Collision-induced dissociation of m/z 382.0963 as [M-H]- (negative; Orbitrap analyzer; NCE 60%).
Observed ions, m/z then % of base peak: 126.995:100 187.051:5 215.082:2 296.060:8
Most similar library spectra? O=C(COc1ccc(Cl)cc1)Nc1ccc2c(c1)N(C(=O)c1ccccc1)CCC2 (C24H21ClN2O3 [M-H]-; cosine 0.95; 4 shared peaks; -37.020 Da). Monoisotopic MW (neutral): 383.1037. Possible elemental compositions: C20H18ClN3O3 (-0.2 ppm), C11H20ClFN7O3P (-0.5 ppm), C15H19Cl2N7O (+2.0 ppm), C20H21Cl2F2N (+4.3 ppm); 64 CHNOPSFCl formulas within 5 ppm. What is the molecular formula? C20H18ClN3O3. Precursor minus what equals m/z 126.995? C14H13N3O2. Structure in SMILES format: c1cc(Cl)ccc1OCC(=O)Nc1cccc(-c2ccc(OCC)nn2)c1.
